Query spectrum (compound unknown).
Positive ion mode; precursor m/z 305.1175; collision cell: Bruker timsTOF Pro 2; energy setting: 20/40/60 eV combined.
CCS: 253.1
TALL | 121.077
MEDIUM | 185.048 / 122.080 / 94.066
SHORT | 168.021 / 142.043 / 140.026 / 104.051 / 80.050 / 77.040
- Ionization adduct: [M+H]+
- Candidate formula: C15H17ClN4O
- Which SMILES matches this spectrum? CNc1ccc(Cl)c(C(=O)NC2CCCc3cn[nH]c32)c1
